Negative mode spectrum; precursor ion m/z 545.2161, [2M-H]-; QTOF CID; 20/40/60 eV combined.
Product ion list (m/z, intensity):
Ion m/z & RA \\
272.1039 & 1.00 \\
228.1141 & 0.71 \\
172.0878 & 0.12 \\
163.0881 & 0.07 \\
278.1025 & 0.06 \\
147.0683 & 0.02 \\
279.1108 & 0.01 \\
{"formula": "C14H15N3O3", "smiles": "c1(C(=O)O)cnn(-c2cccc(NC(=O)CC)c2)c1C"}
